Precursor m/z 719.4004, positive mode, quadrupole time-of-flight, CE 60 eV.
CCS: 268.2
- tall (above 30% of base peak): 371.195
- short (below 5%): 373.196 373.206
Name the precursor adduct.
[2M+Na]+
From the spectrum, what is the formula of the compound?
C19H28N2O4
